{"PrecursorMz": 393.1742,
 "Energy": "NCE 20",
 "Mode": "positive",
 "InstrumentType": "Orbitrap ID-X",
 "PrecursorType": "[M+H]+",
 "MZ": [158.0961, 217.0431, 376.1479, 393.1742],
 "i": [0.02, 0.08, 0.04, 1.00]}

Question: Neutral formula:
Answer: C22H24N4OS
Question: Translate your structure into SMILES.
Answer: NCC1CN(Cc2csc(-c3ccc(C(N)=O)cc3)n2)CC1c1ccccc1
